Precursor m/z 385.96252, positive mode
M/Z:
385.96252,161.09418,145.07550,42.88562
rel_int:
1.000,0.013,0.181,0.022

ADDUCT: [M+H]+
FORMULA: C13H12BrN3O2S2
FRAGMENTS: 145.07550 C9H9N2+
RDBE: 9
SMILES: O=S(=O)(NCCc1c[nH]c2ncccc12)c1ccc(Br)s1
NAME: 5-BROMO-N-(2-{1H-PYRROLO[2,3-B]PYRIDIN-3-YL}ETHYL)THIOPHENE-2-SULFONAMIDE
INSTRUMENT: Orbitrap ID-X
COLLISION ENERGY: NCE 20%
